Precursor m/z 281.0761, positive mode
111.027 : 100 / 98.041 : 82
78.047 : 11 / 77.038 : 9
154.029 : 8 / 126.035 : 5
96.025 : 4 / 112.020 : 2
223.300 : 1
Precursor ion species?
[M+H]+
Elemental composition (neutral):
C13H13FN2O2S
Ion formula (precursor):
C13H14FN2O2S+
Structure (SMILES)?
Cc1ccsc1CNC(=O)Cn1cc(F)ccc1=O
What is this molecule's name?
2-(5-fluoro-2-oxo-1,2-dihydropyridin-1-yl)-N-[(3-methylthiophen-2-yl)methyl]acetamide
MS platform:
Bruker timsTOF Pro 2
Collision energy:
60 eV
CCS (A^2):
224.1
